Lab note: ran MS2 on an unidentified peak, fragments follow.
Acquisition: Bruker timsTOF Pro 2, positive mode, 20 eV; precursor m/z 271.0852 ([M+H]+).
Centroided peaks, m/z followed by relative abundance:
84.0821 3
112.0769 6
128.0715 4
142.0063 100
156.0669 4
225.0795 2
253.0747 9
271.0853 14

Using [M+H]+, the arithmetic 271.0852 - 1.0073 gives 270.0779 Da for M.
formula_candidates=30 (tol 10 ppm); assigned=C12H15ClN2O3; error=+3.0 ppm; rdbe=6
Candidate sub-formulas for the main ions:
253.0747 C12H14ClN2O2+, loss of water (H2O)
156.0669 C7H10NO3+, loss of C5H6ClN
142.0063 C6H5ClNO+, loss of C6H11NO2
128.0715 C6H10NO2+, loss of C6H6ClNO
112.0769 C6H10NO+, loss of C6H6ClNO2
Give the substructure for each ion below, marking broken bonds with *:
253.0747 *C(=O)C1CCCN(C(=O)c2cc(Cl)cn2C)C1
156.0669 *C(=O)N1CCCC(C(=O)O)C1
142.0063 *C(=O)c1cc(Cl)cn1C
128.0715 *N1CCCC(C(=O)O)C1
Everything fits Cn1cc(Cl)cc1C(=O)N1CCCC(C(=O)O)C1, a C12H15ClN2O3 molecule.
